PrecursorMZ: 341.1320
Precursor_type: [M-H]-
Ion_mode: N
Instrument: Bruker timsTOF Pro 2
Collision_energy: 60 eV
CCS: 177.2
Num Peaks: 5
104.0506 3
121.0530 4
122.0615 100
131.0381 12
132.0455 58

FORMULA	C16H20F2N2O4
GROUPS	carboxylic acid, amide, tertiary amine, benzene ring, piperidine
SMILES	C1(C(=O)O)CCCN(CC(=O)Nc2cc(C)ccc2OC(F)F)C1
